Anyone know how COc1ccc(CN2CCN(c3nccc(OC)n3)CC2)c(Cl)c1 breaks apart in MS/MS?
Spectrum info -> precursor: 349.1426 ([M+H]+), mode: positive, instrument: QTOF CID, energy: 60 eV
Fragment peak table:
155.026,"100"; 91.054,"20"; 112.008,"15"; 125.016,"7"; 92.062,"4"
140.003,"3"; 89.038,"2"; 105.034,"2"; 77.038,"2"
CCS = 184.2
